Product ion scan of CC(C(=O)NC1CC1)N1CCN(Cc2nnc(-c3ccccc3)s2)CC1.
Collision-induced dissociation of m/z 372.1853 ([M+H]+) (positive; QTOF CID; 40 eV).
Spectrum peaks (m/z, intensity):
82.065 43
83.061 26
84.081 23
97.076 73
98.084 999
113.108 137
125.108 590
136.076 93
153.103 68
210.161 773
287.133 24
